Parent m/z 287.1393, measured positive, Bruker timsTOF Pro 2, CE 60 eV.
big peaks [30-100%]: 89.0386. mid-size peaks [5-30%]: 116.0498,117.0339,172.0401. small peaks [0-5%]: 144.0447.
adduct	[M+H]+
neutral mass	286.1317
precursor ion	C16H19N2O3+
fragments	172.0401 C10H6NO2+, 144.0447 C9H6NO+, 116.0498 C8H6N+, 89.0386 C7H5+
formula	C16H18N2O3
rdbe	9
groups	amide, benzene ring, morpholine
smiles	CC1COCC(C)N1C(=O)c1ccc(-c2cnco2)cc1
